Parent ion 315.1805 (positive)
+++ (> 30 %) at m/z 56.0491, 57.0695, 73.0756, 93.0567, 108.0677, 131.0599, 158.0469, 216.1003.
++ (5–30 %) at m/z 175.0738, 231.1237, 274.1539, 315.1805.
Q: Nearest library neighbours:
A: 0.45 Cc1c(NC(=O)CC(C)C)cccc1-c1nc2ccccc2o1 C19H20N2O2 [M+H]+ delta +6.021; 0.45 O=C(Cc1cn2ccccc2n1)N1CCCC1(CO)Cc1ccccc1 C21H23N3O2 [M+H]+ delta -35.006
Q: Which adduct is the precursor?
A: [M+H]+
Q: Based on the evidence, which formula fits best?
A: C17H22N4O2
Q: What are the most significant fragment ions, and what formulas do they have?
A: 216.1003 C11H12N4O+; 131.0599 C8H7N2+; 56.0491 C3H6N+
Q: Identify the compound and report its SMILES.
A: O=C(CC(C)C)Nc1ccc(Nc2cc(OC)nc(C)n2)cc1
Q: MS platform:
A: Orbitrap ID-X
Q: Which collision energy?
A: NCE 60
